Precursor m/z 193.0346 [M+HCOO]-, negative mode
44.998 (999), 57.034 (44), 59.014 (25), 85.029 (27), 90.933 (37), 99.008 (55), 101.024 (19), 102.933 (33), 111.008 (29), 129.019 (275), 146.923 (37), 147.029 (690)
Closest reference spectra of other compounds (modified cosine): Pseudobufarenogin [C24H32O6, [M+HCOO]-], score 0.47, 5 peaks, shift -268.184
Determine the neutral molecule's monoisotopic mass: 148.0372
Which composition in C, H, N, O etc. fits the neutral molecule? C5H8O5
Annotated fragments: 147.029 C5H7O5-, 129.019 C5H5O4-, 99.008 C4H3O3-, 57.034 C3H5O-, 44.998 CHO2-
Which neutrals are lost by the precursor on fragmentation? CH2O2 (formic acid from the adduct) to 147.029
Class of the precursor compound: Organooxygen compounds / Carbohydrates and carbohydrate conjugates
Anyone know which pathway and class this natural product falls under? Carbohydrates > Saccharides
What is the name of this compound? D-Ribono-1,4-lactone
What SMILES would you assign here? O=C1OC(CO)C(O)C1O
Organisms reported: Austrocedrus chilensis
Which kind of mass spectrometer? Orbitrap ID-X
CE: NCE 15%
